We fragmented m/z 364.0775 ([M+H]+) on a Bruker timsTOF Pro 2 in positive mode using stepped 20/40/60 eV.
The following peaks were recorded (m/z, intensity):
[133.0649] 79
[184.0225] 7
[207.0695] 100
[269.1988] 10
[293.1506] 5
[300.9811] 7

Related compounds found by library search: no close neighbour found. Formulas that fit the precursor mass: C18H18ClNO3S (+1.7 ppm), C13H13ClF3N5O2 (-2.1 ppm), C14H14ClN7OS (+9.1 ppm); 123 CHNOPSFCl formulas within 10 ppm. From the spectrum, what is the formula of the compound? C18H18ClNO3S. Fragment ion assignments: 133.0649 C9H9O+. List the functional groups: amide, sulfone, benzene ring, aryl chloride. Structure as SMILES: Cc1cc(C)cc(C(=O)N(C)C2CS(=O)(=O)c3ccc(Cl)cc32)c1.
